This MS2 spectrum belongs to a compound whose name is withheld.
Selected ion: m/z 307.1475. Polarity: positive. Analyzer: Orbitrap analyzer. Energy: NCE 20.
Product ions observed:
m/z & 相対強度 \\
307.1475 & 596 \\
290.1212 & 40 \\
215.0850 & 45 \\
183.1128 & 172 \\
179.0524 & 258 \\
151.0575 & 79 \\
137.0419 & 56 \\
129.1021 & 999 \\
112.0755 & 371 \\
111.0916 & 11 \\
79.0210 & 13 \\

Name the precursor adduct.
[M+H]+
Propose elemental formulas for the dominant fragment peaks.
290.1212 C16H20NO2S+; 215.0850 C9H15N2O2S+; 183.1128 C9H15N2O2+; 179.0524 C10H11OS+; 151.0575 C9H11S+; 137.0419 C8H9S+; 129.1021 C6H13N2O+; 112.0755 C6H10NO+
Proposed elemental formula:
C16H22N2O2S
What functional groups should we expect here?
amide; thioether; benzene ring; piperidine
Q: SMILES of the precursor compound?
Cc1ccc(SCCC(=O)N2CCC(C(N)=O)CC2)cc1
